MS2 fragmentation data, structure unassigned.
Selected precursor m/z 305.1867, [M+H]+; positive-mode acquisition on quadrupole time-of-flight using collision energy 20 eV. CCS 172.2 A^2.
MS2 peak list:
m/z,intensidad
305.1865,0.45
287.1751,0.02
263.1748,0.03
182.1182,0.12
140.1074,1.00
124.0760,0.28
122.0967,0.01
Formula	C17H24N2O3
Smiles	COc1ccccc1NC(=O)CCC1CCN(C(C)=O)CC1
